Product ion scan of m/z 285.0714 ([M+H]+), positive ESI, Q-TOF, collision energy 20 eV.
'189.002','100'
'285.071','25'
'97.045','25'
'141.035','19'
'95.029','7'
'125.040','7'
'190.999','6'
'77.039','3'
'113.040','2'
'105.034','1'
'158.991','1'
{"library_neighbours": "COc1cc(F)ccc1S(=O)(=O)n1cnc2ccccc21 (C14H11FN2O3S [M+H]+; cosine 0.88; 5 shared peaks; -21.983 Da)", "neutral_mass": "284.0631", "formula": "C12H13FN2O3S", "fragments": "189.002 C7H6FO3S+, 125.040 C7H6FO+, 97.045 C6H6F+, 95.029 C6H4F+", "diagnostic_ions": "77.039 = phenyl", "groups": "methoxy, benzene ring, pyrazole, aryl fluoride", "smiles": "COc1ccc(F)cc1S(=O)(=O)n1nc(C)cc1C", "name": "1-(5-fluoro-2-methoxybenzenesulfonyl)-3,5-dimethyl-1H-pyrazole"}
